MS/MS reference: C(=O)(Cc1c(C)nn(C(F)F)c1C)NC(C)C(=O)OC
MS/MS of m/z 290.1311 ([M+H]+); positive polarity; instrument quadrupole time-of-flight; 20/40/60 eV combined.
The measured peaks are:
(68.050;4) C4H6N+
(98.041;3)
(104.071;17) C4H10NO2+
(109.077;74)
(119.058;2)
(137.072;3)
(139.067;4)
(159.074;100) C7H9F2N2+
(187.068;29) C8H9F2N2O+
(230.110;11) C10H14F2N3O+
(270.125;6) C12H17FN3O3+
(290.131;33) C12H18F2N3O3+
Collision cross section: 165.8
